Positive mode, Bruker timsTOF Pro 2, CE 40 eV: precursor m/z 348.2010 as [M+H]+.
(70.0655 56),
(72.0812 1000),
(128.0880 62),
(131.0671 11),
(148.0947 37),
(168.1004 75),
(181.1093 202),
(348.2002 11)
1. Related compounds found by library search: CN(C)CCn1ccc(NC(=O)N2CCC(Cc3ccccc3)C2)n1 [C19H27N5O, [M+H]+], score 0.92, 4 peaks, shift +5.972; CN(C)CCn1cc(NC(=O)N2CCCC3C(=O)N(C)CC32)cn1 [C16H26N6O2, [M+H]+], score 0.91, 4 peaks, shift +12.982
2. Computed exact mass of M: 347.1933
3. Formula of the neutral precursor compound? C15H24F3N5O
4. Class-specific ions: 70.0655 = pyrrolinium (proline/pyrrolidine immonium)
5. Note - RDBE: 5
6. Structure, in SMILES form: CN(C)CCn1ccc(NC(=O)N2CCC(C(F)(F)F)C2(C)C)n1
